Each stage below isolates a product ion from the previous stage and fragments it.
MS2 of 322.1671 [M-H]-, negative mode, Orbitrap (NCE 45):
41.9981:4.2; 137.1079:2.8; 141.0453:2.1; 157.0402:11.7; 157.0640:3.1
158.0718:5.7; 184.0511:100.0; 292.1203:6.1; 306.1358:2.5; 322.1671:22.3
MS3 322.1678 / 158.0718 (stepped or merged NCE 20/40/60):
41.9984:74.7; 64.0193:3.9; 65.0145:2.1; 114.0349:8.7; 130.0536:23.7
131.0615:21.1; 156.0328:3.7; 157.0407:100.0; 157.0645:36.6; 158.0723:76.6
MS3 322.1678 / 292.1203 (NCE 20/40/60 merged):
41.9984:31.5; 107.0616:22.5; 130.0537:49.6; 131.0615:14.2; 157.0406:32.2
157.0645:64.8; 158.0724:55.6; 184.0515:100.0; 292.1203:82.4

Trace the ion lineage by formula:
C18H20N5O-, minus C9H12N2O gives C9H8N3-
C18H20N5O-, minus C2H6 gives C16H14N5O-
Proposed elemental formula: C18H21N5O. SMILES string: Cn1cc(C(=O)Nc2cccc(-c3cn[nH]c3)c2)c(C(C)(C)C)n1.
